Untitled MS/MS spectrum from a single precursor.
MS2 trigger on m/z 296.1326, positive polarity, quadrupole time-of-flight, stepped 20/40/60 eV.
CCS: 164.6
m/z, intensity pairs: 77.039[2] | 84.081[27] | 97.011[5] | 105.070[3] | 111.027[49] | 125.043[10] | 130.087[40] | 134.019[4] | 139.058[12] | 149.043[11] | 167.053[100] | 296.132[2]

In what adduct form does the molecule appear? [M+H]+
Molecular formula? C15H21NO3S
Notes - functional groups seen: carboxylic acid, amide, piperidine, thiophene
Annotated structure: Cc1ccc(CCCC(=O)N2CCCCC2C(=O)O)s1
